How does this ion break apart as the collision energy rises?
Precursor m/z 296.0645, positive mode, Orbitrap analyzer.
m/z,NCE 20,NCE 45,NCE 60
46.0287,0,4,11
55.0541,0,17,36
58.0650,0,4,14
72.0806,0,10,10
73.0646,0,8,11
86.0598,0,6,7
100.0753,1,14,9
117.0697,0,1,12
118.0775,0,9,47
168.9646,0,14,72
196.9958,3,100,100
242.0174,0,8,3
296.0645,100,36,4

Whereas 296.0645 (C14H19BrNO+) is the most intense fragment under gentle conditions, 196.9958 (C9H10Br+) prevails under harsh ones.
Precursor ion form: [M+H]+. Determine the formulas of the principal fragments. 196.9958 C9H10Br+, 118.0775 C9H10+, 117.0697 C9H9+, 100.0753 C5H10NO+, 73.0646 C4H9O+, 58.0650 C3H8N+, 55.0541 C4H7+. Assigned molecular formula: C14H18BrNO. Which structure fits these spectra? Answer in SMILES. CC1(C)COC(C(C)(C)c2ccc(Br)cc2)=N1.
